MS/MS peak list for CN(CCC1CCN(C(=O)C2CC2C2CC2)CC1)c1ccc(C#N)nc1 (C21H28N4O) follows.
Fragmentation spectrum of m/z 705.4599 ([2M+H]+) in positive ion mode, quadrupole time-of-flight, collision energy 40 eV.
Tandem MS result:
81.070 3
109.065 5
245.176 18
271.155 2
353.234 100
CCS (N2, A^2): 260.9
